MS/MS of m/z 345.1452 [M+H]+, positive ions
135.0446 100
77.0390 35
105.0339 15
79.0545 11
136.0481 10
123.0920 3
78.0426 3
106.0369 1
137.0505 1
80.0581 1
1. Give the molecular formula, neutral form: C18H20N2O5
2. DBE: 10
3. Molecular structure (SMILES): O=C(O)c1coc(CN(Cc2ccc3c(c2)OCO3)C2CCCC2)n1
4. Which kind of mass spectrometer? Bruker timsTOF Pro 2
5. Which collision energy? 60 eV
6. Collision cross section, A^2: 179.1
